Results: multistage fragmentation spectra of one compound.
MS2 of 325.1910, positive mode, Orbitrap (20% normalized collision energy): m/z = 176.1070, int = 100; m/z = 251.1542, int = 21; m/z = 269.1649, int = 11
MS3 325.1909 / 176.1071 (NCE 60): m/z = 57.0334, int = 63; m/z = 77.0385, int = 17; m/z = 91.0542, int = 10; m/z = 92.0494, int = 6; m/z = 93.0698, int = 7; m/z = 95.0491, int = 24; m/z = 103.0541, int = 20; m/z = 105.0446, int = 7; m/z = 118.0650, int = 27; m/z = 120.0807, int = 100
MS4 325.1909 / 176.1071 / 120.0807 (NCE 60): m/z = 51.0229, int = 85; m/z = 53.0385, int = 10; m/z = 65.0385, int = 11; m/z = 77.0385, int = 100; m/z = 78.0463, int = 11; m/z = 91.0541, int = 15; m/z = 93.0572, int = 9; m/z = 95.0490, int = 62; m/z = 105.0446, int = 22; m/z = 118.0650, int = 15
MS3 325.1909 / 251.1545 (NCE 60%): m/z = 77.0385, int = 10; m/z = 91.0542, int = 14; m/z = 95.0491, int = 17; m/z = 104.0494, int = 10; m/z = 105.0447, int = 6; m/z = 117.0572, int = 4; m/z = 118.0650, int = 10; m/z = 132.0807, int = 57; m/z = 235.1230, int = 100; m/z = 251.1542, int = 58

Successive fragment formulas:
C20H25N2O2+, minus C9H11NO gives C11H14NO+, minus C3H4O gives C8H10N+
C20H25N2O2+, minus C3H6O2 gives C17H19N2+
{"adduct": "[M+H]+", "formula": "C20H24N2O2", "smiles": "CCC(=O)N(CCN(C(=O)CC)c1ccccc1)c1ccccc1"}
